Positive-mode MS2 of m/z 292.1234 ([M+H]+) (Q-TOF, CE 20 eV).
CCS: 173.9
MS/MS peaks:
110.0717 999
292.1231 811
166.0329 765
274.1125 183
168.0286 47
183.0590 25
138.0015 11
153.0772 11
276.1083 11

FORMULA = C13H17N5OS
SMILES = CCSc1ccc(C(=O)NCCc2nncn2C)cn1
